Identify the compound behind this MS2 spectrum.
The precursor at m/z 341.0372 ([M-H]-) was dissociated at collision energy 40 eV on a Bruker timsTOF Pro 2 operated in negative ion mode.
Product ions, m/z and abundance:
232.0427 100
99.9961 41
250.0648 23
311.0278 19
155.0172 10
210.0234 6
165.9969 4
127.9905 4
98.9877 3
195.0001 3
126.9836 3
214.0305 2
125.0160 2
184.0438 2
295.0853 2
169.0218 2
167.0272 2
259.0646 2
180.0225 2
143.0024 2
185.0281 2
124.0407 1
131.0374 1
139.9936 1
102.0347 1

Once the [M-H]- adduct is accounted for, M = 341.0372 + 1.0073 = 342.0445 Da.
At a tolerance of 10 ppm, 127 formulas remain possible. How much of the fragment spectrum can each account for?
C9H12F2N4O6S -0.2 ppm, 99%
C12H9ClF2N6O2 +0.3 ppm, 99%
C14H15ClN2O4S +1.1 ppm, 99%
C13H15N2O5PS +1.6 ppm, 99%
Although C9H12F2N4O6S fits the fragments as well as C14H15ClN2O4S does, the formula is C14H15ClN2O4S (+1.1 ppm, RDBE 8).
Top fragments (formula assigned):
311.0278 C13H12ClN2O3S-, loss of formaldehyde (CH2O)
210.0234 C9H8NO3S-, loss of C5H6ClNO
165.9969 C7H4NO2S-, loss of C7H10ClNO2
155.0172 C7H7O2S-, loss of C7H7ClN2O2
127.9905 C5H3ClNO-, loss of C9H11NO3S
99.9961 C4H3ClN-, loss of C10H11NO4S
98.9877 C4H2ClN-, loss of C10H12NO4S
Result: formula C14H15ClN2O4S, SMILES O=C(NCc1ccc(S(=O)(=O)CCO)cc1)c1cc(Cl)c[nH]1
Other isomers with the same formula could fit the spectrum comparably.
